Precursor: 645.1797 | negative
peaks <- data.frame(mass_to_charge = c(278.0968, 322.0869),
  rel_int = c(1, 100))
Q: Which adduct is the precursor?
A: [2M-H]-
Q: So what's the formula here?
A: C14H17N3O4S
Q: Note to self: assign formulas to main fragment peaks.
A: 322.0869 C14H16N3O4S-
Q: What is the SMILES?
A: CCc1ccc(S(=O)(=O)NCc2cnn(C)c2)cc1C(=O)O
Q: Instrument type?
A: Bruker timsTOF Pro 2
Q: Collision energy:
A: 20 eV
Q: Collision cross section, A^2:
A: 233.0
